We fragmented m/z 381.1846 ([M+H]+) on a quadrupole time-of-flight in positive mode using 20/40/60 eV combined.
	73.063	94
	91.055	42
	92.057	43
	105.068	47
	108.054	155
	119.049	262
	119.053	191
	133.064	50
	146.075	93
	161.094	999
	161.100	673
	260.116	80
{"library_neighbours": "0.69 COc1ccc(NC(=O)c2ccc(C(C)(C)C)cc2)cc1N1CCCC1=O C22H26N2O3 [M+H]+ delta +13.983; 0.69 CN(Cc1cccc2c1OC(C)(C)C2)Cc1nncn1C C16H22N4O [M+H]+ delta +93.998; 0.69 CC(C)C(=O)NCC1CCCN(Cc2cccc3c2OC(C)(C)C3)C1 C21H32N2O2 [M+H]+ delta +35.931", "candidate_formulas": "C17H22F2N6O2 (+0.2 ppm), C19H28N2O4S (+0.9 ppm), C19H31ClF2OS (+5.5 ppm), C24H28O2S (-9.7 ppm), C22H24N2O4 (+9.8 ppm); 81 CHNOPSFCl formulas within 10 ppm", "formula": "C19H28N2O4S", "fragments": "133.064 C9H9O+; 119.049 C8H7O+; 73.063 C4H9O+", "groups": "amide; sulfonamide; benzene ring; piperidine", "smiles": "CCS(=O)(=O)N1CCC(C(=O)NC2CC(C)(C)Oc3ccccc32)CC1"}
